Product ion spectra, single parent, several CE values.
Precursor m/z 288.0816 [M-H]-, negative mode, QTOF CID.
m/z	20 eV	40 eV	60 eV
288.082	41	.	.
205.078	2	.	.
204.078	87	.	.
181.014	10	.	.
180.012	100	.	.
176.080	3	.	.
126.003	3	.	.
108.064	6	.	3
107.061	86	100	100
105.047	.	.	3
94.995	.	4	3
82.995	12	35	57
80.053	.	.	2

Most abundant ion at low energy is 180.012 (C8H6NO2S-); at high energy it is 107.061 (C6H7N2-).
- What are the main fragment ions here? 204.078 C10H10N3O2-, 180.012 C8H6NO2S-, 107.061 C6H7N2-, 82.995 C4H3S-
- Which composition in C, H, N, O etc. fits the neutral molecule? C14H15N3O2S
- SMILES: c1ccc(C(=O)NC(C)C(=O)Nc2cc(C)ccn2)s1
